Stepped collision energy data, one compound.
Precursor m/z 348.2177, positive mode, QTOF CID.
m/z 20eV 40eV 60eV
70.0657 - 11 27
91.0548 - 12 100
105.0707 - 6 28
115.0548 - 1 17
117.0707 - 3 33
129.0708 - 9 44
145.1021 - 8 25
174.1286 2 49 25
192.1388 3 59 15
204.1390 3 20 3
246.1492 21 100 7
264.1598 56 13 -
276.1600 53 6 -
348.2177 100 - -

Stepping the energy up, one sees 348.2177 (C20H30NO4+) lose its lead to 91.0548 (C7H7+).
1. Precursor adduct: [M+H]+
2. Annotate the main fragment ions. 276.1600 C16H22NO3+, 264.1598 C15H22NO3+, 246.1492 C15H20NO2+, 204.1390 C13H18NO+, 192.1388 C12H18NO+, 174.1286 C12H16N+, 145.1021 C11H13+, 129.0708 C10H9+
3. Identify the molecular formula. C20H29NO4
4. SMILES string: O=C(CCOC1CCOCC1)N1CCC(c2ccccc2)C(CO)C1
